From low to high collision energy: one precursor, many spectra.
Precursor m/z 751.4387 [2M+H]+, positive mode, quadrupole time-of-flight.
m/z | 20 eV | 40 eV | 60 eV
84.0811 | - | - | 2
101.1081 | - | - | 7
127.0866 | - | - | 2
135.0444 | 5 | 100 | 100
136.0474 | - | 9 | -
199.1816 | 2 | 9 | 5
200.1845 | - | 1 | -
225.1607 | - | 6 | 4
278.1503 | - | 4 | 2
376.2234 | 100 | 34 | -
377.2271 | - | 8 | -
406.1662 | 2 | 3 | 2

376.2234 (C20H30N3O4+) dominates at low energy and 135.0444 (C8H7O2+) at high energy.
{"fragments": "376.2234 C20H30N3O4+; 135.0444 C8H7O2+", "formula": "C20H29N3O4", "smiles": "CCC(CC)C(=O)N1CCC(NC(=O)NCc2ccc3c(c2)OCO3)CC1"}
